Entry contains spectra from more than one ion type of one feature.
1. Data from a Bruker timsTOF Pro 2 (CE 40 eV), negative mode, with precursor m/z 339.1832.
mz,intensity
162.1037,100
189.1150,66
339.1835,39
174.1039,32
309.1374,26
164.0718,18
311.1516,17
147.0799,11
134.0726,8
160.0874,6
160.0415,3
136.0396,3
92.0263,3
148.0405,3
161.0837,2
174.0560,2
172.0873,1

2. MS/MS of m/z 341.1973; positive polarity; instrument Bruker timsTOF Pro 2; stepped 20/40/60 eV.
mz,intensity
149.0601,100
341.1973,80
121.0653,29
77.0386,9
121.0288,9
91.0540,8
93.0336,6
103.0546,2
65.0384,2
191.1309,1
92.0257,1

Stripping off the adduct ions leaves 340.1905 from 339.1832 as [M-H]-; 340.1900 from 341.1973 as [M+H]+.
{"formula": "C19H24N4O2", "fragments": "from the [M+H]+ precursor, 149.0601 C9H9O2+; 121.0653 C8H9O+; 121.0288 C7H5O2+; 91.0540 C7H7+; 77.0386 C6H5+", "smiles": "CCOc1cccc(C(=O)N2CCC(c3n[nH]c(C4CC4)n3)CC2)c1"}
